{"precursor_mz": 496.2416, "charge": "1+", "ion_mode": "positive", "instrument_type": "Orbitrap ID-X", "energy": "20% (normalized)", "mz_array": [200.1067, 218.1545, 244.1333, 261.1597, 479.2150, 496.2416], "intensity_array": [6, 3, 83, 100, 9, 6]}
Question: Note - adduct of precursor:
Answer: [M+H]+
Question: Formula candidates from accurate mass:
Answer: C25H32F3N3O4 (-0.3 ppm), C20H42Cl2F2N3O2P (-3.3 ppm), C22H40Cl2FN5S (-4.5 ppm); 108 CHNOPSFCl formulas within 5 ppm
Question: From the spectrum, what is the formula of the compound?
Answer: C25H32F3N3O4
Question: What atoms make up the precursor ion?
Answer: C25H33F3N3O4+
Question: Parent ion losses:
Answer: H3N (ammonia) to 479.2150
Question: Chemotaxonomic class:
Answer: Indoles and derivatives / Indolecarboxylic acids and derivatives
Question: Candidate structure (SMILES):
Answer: CC(Cc1cc2c(c(C(N)=O)c1)N(CCCO)CC2)NCCOc1ccccc1OCC(F)(F)F
Question: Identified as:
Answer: Silodosin
